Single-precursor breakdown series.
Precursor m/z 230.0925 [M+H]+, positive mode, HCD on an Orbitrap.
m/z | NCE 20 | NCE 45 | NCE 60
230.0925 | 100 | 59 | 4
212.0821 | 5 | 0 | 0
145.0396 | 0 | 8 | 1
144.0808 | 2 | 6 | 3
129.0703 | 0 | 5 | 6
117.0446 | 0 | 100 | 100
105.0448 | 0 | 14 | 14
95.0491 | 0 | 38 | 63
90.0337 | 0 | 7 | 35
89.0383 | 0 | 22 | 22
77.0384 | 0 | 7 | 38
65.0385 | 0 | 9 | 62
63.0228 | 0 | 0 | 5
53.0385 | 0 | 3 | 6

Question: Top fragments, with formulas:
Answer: 77.0384 C6H5+
Question: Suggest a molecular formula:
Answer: C12H11N3O2
Question: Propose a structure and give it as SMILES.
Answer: O=C(O)c1nc(C2CC2)n(-c2ccccc2)n1
